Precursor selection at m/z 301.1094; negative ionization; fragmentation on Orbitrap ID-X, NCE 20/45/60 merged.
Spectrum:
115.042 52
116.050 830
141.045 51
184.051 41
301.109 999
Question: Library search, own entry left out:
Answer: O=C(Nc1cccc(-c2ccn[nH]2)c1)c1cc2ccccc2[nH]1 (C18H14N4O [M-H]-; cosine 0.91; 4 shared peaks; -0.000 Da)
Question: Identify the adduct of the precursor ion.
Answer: [M-H]-
Question: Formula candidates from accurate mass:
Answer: C18H14N4O (-0.3 ppm), C12H21F3O3S (+1.1 ppm), C17H18O5 (+4.1 ppm); 23 CHNOPSFCl formulas within 5 ppm
Question: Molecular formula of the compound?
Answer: C18H14N4O
Question: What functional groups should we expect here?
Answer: amide; benzene ring; indole; pyrazole
Question: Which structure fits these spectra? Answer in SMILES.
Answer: O=C(Nc1cn[nH]c1-c1ccccc1)c1ccc2[nH]ccc2c1
